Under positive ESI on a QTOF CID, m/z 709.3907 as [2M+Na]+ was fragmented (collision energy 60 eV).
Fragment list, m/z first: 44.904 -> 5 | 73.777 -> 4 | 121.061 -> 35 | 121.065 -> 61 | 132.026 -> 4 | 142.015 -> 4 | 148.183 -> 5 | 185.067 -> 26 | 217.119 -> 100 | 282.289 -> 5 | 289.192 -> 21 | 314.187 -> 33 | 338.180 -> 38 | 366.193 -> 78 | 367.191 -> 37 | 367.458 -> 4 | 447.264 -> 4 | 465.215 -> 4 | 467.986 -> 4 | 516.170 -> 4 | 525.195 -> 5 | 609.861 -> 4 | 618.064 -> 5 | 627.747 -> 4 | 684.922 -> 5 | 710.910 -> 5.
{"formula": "C18H25N5O2", "smiles": "COc1ccccc1Cn1nnnc1N1CCOCC(C2CCC2)C1", "name": "6-cyclobutyl-4-{1-[(2-methoxyphenyl)methyl]-1H-1,2,3,4-tetrazol-5-yl}-1,4-oxazepane"}
